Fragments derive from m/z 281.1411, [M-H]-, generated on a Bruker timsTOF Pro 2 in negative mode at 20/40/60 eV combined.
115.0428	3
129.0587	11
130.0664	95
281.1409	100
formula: C16H18N4O
fragments: 130.0664 C9H8N-, 129.0587 C9H7N-
groups: amide, benzene ring, indole, pyrazole
smiles: Cc1ccc2[nH]c(C(=O)Nc3c(C)nn(C)c3C)cc2c1
